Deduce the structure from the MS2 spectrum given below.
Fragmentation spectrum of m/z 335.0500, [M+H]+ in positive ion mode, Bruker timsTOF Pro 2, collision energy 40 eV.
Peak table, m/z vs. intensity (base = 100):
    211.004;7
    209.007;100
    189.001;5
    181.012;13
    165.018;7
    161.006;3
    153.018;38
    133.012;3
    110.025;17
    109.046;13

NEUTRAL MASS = 334.0424
FRAGMENTS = 209.007 C10H6FO2S+, 181.012 C9H6FOS+, 109.046 C7H6F+
FORMULA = C15H11FN2O4S
GROUPS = carboxylic acid; amide; benzene ring; thiophene; aryl fluoride
SMILES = N(Cc1c(C(=O)O)sc2cccc(F)c12)C(=O)c1ncoc1C
